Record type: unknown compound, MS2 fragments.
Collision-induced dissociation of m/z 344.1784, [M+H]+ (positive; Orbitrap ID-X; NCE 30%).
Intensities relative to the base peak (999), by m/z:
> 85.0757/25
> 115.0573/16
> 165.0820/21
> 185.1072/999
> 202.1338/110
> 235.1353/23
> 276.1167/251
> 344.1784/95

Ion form [M+H]+; neutral M computed as 344.1784 - 1.0073 = 343.1711.
5 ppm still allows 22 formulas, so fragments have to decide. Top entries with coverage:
C11H29N5O3S2 -0.2 ppm, 92%
C9H23F2N9OS -0.9 ppm, 99%
C19H25N3OS -2.1 ppm, 99%
Result: C19H25N3OS (-2.1 ppm, RDBE 9). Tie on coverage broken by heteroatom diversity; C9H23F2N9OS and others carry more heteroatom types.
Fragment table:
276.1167 C14H18N3OS+, loss of C5H8
202.1338 C12H16N3+, loss of C7H10OS
185.1072 C12H13N2+, loss of C7H13NOS
Here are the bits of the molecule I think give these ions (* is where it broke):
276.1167 *SCC(=O)NCCc1ccc(-c2cnn(C)c2)cc1
202.1338 *NCCc1ccc(-c2cnn(C)c2)cc1
185.1072 *CCc1ccc(-c2cnn(C)c2)cc1
Annotation: S(CC(=O)NCCc1ccc(-c2cnn(C)c2)cc1)C1CCCC1, C19H25N3OS
